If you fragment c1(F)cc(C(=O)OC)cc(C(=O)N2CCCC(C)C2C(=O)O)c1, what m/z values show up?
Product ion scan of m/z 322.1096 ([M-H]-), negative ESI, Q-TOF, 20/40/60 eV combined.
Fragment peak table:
High (over 30%): m/z 322.110 [C16H17FNO5-],278.120 [C15H17FNO3-],153.036 [C8H6FO2-]
Mid (5 to 30%): m/z 276.104 [C15H15FNO3-],258.114,242.083 [C14H12NO3-],218.100 [C13H13FNO-],199.100,138.012 [C7H3FO2-],94.022 [C6H3F-]
Low (up to 5%): m/z 243.090 [C14H13NO3-],217.091 [C13H12FNO-],198.093 [C13H12NO-],184.078 [C9H11FNO2-],183.069
CCS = 175.7
